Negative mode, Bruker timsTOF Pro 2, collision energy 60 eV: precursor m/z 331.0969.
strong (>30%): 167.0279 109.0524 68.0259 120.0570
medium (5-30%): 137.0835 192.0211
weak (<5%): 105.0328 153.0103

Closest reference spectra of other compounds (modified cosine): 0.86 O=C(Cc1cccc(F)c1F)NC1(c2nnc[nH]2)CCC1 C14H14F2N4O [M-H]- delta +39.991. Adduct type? [M-H]-. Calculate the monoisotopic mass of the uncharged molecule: 332.1040. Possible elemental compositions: C16H17ClN4O2 (+0.5 ppm), C11H19F3N2O4S (+7.3 ppm), C12H12F4N6O (+10.0 ppm); 81 CHNOPSFCl formulas within 10 ppm. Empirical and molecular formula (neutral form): C16H17ClN4O2. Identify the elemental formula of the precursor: C16H16ClN4O2-. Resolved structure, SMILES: O=C(NC1(c2nnc[nH]2)CCC1)C1COc2ccc(Cl)cc2C1.
